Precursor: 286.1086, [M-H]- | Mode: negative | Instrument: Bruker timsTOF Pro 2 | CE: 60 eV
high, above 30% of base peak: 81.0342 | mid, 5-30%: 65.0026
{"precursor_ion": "C16H16NO4-", "formula": "C16H17NO4", "smiles": "Cc1cccc(C(CC(=O)O)NC(=O)c2ccc(C)o2)c1"}
